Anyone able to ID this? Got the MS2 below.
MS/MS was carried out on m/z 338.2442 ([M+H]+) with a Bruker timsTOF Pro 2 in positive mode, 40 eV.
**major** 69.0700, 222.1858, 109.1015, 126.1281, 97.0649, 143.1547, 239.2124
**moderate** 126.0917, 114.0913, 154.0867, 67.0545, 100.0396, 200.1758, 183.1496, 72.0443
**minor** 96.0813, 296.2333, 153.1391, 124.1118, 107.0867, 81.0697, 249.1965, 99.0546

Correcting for [M+H]+, the parent compound comes out at 338.2442 - 1.0073 = 337.2369 Da.
Accurate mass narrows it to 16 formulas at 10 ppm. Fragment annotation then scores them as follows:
C18H31N3O3 +1.1 ppm, 97%
C12H32N7O2P +4.2 ppm, 87%
C11H28FN9O2 +5.7 ppm, 87%
C14H27N9O +9.1 ppm, 92%
C13H29F2N7O -9.6 ppm, 85%
The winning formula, C18H31N3O3, shows a +1.1 ppm deviation and RDBE 5.
How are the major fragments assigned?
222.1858 C14H24NO+, loss of C4H8N2O2
126.1281 C8H16N+, loss of C10H16N2O3
109.1015 C8H13+, loss of C10H19N3O3
97.0649 C6H9O+, loss of C12H23N3O2
69.0700 C5H9+, loss of C13H23N3O3
Bond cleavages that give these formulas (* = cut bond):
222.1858 *CC1CCC(CNC(=O)C2(C)CCC2)CC1
109.1015 *CC1CCC(C*)CC1
97.0649 *C(=O)C1(C)CCC1
69.0700 *C1(C)CCC1
Everything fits CC(=O)NCC(=O)NCC1CCC(CNC(=O)C2(C)CCC2)CC1, a C18H31N3O3 molecule.
